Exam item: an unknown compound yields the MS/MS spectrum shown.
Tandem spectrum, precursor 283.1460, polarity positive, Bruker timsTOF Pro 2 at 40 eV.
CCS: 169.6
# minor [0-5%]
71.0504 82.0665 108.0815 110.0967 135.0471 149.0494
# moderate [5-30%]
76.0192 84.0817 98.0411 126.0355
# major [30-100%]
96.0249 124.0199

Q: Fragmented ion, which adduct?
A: [M+H]+
Q: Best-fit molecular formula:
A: C14H19FN2O3
Q: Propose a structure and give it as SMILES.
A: COCC1CN(C(=O)c2cncc(F)c2)CC(C)(C)O1
